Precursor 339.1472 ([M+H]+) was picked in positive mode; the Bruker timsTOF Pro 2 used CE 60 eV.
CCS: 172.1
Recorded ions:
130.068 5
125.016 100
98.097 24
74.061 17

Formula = C17H23ClN2O3
Smiles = CN(CC(=O)O)C1CCCN(C(=O)Cc2ccc(Cl)cc2)CC1
